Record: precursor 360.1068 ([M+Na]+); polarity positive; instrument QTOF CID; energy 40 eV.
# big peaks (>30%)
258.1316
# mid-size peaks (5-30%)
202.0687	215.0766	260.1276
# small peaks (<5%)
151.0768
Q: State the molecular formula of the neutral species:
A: C17H23NO2S2
Q: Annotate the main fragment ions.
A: 258.1316 C16H20NS+, 215.0766 C13H13NS+, 202.0687 C12H12NS+
Q: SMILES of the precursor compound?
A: CC(C)Cc1ccc(-c2csc(C(C)(C)S(C)(=O)=O)n2)cc1
